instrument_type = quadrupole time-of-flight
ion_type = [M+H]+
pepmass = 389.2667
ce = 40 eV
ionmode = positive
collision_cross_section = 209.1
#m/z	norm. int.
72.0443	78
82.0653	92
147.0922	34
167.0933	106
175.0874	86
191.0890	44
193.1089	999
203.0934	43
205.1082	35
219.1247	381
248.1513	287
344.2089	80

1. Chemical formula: C20H32N6O2
2. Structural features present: amide; tertiary amine; aniline nitrogen; piperazine
3. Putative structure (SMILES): CN(C)C(=O)c1ccc(N2CCN(CC(=O)N(C)C3CCCCC3)CC2)nn1
